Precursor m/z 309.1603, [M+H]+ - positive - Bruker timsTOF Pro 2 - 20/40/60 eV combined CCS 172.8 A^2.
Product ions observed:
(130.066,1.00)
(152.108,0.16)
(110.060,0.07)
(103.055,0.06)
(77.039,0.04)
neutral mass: 308.1525
precursor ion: C19H21N2O2+
fragments: 152.108 C9H14NO+, 130.066 C9H8N+, 110.060 C6H8NO+, 103.055 C8H7+, 77.039 C6H5+
diagnostic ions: 130.066 = indolylmethyl (quinolinium); 77.039 = phenyl
formula: C19H20N2O2
rdbe: 11
groups: amide; benzene ring; indole
smiles: C(C(=O)Nc1ccccc1OCCC)c1c[nH]c2ccccc12
name: 2-(1H-indol-3-yl)-N-(2-propoxyphenyl)acetamide
